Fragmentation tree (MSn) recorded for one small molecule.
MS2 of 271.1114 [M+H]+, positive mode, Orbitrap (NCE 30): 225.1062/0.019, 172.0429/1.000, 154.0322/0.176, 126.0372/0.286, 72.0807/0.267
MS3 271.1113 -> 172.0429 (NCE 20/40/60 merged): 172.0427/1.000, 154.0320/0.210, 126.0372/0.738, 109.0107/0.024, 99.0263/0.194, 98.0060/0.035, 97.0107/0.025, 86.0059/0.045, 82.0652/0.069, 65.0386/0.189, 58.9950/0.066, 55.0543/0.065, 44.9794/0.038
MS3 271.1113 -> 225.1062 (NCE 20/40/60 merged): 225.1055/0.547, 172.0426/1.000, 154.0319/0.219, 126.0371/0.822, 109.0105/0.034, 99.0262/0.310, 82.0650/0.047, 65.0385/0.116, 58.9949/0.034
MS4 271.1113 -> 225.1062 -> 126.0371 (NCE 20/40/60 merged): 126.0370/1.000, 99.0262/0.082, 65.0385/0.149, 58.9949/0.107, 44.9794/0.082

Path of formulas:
C12H19N2O3S+ -(CH2O2)-> C11H17N2OS+ -(C5H9NO)-> C6H8NS+
formula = C12H18N2O3S
smiles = CCCN(CC(=O)O)C(=O)c1ncsc1C(C)C
